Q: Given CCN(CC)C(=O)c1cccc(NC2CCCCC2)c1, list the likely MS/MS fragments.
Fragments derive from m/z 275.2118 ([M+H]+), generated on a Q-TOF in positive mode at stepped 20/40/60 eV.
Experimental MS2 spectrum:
strong (>30%): 92.050 202.123 275.213
medium (5-30%): 65.039 72.045 83.086 100.076 174.128
weak (<5%): 120.045 130.066 131.073
CCS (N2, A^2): 173.0
